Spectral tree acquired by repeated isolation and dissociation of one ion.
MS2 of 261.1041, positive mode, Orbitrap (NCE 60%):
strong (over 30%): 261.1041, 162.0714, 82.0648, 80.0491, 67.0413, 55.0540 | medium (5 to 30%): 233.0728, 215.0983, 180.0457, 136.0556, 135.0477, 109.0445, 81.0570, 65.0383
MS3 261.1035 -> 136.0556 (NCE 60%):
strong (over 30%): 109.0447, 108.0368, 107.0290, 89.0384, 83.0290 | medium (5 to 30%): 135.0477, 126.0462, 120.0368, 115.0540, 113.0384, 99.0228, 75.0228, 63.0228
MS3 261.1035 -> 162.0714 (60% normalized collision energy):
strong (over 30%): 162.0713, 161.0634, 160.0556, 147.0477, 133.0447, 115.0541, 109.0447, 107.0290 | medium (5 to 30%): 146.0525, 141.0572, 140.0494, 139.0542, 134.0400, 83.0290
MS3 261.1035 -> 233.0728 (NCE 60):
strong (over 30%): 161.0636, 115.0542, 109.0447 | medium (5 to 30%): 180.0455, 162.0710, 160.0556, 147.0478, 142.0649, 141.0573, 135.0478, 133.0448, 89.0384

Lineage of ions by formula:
C14H14FN2O2+ -(C2H4)-> C12H10FN2O2+
Name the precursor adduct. [M+H]+. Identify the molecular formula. C14H13FN2O2. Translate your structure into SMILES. Cc1cc(F)c(C(=O)O)cc1-n1cnc(C2CC2)c1. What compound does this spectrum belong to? 5-(4-cyclopropyl-1H-imidazol-1-yl)-2-fluoro-4-methylbenzoic acid.
